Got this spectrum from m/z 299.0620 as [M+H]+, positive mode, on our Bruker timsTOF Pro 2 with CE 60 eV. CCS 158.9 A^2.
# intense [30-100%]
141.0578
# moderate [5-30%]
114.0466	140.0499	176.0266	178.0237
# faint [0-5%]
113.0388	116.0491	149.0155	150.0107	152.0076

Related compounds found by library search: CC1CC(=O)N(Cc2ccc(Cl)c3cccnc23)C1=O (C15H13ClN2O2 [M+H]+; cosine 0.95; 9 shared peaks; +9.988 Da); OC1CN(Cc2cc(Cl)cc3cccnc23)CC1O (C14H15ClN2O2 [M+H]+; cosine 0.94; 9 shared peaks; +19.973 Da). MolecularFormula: C13H15ClN2O2S. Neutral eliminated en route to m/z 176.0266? C3H9NO2S. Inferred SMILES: CS(=O)(=O)CCNCc1ccc(Cl)c2cccnc12.
